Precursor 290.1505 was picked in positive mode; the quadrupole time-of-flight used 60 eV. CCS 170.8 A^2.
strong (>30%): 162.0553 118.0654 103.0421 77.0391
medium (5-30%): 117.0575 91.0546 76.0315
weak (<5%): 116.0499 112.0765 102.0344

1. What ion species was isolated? [M+H]+
2. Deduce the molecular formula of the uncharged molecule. C15H19N3O3
3. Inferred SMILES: CN1CC(NCc2ccc3c(c2)oc(=O)n3C)CCC1=O
